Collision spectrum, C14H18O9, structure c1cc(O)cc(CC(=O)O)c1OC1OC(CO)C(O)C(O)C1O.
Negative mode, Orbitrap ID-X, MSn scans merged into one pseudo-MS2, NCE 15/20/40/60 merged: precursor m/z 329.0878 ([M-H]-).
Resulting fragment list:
71.014(0.40) [C3H3O2-];85.029(0.23) [C4H5O2-];101.024(0.32) [C4H5O3-];113.024(0.26) [C5H5O3-];122.037(0.51) [C7H6O2-];123.045(0.75) [C7H7O2-];161.045(1.00) [C6H9O5-];329.088(0.24) [C14H17O9-]
